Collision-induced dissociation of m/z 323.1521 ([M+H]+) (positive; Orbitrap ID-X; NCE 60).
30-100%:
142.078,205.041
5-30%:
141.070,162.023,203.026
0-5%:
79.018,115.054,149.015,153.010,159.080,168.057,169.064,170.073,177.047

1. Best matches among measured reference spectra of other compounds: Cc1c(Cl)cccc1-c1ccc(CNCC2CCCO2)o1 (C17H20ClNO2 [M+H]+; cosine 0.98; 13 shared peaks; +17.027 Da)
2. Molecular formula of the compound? C17H23ClN2O2
3. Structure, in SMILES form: Cc1c(Cl)cccc1-c1ccc(CNCCNCC(C)O)o1
4. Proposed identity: 1-{[2-({[5-(3-chloro-2-methylphenyl)furan-2-yl]methyl}amino)ethyl]amino}propan-2-ol
